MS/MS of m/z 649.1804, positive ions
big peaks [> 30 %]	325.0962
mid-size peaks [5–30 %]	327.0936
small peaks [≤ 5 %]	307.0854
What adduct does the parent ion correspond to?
[2M+H]+
Assigned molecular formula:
C15H17ClN2O4
Give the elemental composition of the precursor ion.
C30H35Cl2N4O8+
Which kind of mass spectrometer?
Bruker timsTOF Pro 2
Which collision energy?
20 eV
CCS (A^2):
236.7
